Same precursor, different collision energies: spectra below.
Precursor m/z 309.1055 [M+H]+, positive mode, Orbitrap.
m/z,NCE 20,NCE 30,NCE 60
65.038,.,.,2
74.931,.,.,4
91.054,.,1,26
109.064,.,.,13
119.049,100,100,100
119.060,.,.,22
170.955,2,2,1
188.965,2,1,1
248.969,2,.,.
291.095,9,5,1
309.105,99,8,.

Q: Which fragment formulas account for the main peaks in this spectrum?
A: 119.049 C8H7O+; 91.054 C7H7+
Q: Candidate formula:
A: C18H16N2OS
Q: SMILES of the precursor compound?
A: Cc1ccc(C(=O)Nc2ncc(Cc3ccccc3)s2)cc1
